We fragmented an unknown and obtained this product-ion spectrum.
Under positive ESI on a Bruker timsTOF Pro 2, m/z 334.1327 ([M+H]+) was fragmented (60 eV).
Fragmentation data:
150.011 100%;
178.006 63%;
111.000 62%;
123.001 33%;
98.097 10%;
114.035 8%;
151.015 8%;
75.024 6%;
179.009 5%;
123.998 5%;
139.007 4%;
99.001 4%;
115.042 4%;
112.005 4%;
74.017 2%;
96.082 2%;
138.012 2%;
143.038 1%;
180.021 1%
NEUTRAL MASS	333.1244
FORMULA	C17H20ClN3O2
SMILES	CNCC1CCCN(C(=O)c2conc2-c2ccc(Cl)cc2)C1
